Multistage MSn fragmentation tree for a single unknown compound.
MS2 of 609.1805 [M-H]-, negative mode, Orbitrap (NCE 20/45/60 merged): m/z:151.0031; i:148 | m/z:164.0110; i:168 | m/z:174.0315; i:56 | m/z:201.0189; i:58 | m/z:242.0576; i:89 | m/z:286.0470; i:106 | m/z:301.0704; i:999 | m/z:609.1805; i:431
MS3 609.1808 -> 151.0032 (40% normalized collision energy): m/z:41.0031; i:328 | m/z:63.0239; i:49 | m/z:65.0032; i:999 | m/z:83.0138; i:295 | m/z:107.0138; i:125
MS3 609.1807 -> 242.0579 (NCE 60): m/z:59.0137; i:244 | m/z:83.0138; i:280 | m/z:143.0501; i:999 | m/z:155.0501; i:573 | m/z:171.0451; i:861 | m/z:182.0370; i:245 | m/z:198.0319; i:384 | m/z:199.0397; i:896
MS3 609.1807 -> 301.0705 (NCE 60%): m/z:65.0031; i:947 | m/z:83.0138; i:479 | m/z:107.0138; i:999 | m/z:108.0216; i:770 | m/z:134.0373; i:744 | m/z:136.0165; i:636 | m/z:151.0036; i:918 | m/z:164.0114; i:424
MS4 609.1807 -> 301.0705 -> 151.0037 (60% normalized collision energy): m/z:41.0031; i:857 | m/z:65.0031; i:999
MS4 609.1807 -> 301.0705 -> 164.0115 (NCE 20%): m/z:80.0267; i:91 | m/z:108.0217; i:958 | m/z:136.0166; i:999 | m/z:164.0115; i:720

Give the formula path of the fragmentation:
C28H33O15- -(C21H30O11)-> C7H3O4-
C28H33O15- -(C14H23O11)-> C14H10O4-
C28H33O15- -(C12H20O9)-> C16H13O6- -(C9H10O2)-> C7H3O4-
C28H33O15- -(C12H20O9)-> C16H13O6- -(C8H9O2)-> C8H4O4-
Q: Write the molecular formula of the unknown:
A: C28H34O15
Q: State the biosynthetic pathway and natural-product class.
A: Shikimates and Phenylpropanoids; Flavonoids; Flavanones
Q: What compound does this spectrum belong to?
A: Neohesperidin
Q: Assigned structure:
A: COc1ccc(C2CC(=O)c3c(O)cc(OC4OC(CO)C(O)C(O)C4OC4OC(C)C(O)C(O)C4O)cc3O2)cc1O
Q: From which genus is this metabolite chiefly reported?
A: Citrus
